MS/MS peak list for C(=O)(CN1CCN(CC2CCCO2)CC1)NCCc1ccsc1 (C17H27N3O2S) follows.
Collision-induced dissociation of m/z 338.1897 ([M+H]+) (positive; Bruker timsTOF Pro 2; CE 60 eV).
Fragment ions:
68.050,0.02 C4H6N+ / 70.065,0.17 C4H8N+ / 71.049,0.02 C4H7O+ / 82.065,0.04 C5H8N+ / 83.061,0.13 C4H7N2+ / 94.065,0.03 C6H8N+ / 96.081,0.04 C6H10N+ / 97.076,0.42 C5H9N2+ / 98.084,1.00 C5H10N2+ / 111.027,0.07 C6H7S+ / 111.092,0.03 C6H11N2+ / 113.107,0.11 C6H13N2+ / 124.099,0.05 C7H12N2+ / 126.092,0.03 C7H12NO+ / 140.108,0.03 C8H14NO+ / 168.126,0.06 C9H16N2O+
CCS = 179.3
